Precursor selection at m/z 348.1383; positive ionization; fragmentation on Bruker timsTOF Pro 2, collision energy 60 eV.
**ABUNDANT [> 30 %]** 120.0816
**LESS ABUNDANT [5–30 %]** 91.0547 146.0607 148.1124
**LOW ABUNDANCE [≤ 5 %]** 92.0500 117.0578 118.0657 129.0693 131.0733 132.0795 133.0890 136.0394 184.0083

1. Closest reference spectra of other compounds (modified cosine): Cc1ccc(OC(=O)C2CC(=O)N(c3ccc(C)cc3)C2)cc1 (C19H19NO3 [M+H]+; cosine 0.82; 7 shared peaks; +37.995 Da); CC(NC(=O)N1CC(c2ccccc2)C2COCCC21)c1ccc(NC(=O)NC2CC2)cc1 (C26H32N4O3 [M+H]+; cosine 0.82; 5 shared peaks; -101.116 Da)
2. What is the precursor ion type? [M+H]+
3. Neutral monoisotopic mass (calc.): 347.1304
4. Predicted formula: C17H21N3O3S
5. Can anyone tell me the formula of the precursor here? C17H22N3O3S+
6. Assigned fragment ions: 146.0607 C9H8NO+, 120.0816 C8H10N+, 91.0547 C7H7+
7. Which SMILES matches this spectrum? Cc1ccc2c(c1)N(C(=O)c1[nH]c(C)c(S(N)(=O)=O)c1C)CCC2
